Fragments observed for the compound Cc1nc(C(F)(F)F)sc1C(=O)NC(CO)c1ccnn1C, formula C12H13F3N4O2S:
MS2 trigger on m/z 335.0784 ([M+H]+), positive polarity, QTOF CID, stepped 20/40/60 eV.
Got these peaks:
70.9957: 5
83.0611: 2
95.0607: 7
96.0682: 3
125.0712: 7
165.9937: 10
193.9888: 100
317.0685: 49
335.0791: 37
